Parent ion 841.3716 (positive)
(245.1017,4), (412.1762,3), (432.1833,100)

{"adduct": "[2M+Na]+", "formula": "C19H25F2N5O3", "instrument": "Bruker timsTOF Pro 2", "collision_energy": "stepped 20/40/60 eV", "ccs": "277.4"}
